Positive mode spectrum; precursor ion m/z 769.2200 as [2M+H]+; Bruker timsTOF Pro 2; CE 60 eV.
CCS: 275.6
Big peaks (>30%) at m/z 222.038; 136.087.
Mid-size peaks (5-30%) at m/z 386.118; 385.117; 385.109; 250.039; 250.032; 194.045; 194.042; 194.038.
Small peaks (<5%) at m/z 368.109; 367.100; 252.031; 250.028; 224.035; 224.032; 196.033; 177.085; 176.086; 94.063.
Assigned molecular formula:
C19H17FN4O2S
Resolved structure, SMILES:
c1cc(-c2c(C)sc(=O)n2CC(=O)Nc2ccc(C3CC3)nn2)ccc1F
